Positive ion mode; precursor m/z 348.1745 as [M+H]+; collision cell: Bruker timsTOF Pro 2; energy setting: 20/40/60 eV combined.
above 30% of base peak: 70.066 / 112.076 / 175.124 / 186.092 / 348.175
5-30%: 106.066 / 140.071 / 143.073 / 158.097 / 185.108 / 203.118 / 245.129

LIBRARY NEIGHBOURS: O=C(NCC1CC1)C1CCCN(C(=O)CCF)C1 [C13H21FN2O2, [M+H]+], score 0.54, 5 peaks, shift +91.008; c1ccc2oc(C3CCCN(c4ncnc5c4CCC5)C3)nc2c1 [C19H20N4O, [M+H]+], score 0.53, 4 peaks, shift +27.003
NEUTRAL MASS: 347.1667
FORMULA: C18H25N3O2S
DIAGNOSTIC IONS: 70.066 = pyrrolinium (proline/pyrrolidine immonium)
GROUPS: amide, tertiary amine, thioether, benzene ring, pyrrolidine
SMILES: C(C)(=O)N1CCCC1C(=O)Nc1cccc(CN2CCSCC2)c1
